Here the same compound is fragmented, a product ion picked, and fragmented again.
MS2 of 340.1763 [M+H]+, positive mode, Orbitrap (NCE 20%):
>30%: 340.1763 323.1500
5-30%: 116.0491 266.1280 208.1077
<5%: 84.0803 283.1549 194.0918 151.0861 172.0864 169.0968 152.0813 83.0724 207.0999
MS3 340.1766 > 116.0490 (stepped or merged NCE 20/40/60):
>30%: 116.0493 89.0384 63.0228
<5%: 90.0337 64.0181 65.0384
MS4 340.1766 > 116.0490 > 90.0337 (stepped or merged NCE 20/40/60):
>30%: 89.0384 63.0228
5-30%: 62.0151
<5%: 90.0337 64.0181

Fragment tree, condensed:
C18H22N5O2+ -(C10H16N4O2)-> C8H6N+ -(C2H2)-> C6H4N+
Question: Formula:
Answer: C18H21N5O2
Question: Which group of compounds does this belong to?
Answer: Benzenoids > Benzene and substituted derivatives > Benzonitriles
Question: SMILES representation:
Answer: Cn1c(=O)cc(N2CCCC(N)C2)n(Cc2ccccc2C#N)c1=O
Question: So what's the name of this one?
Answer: Alogliptin
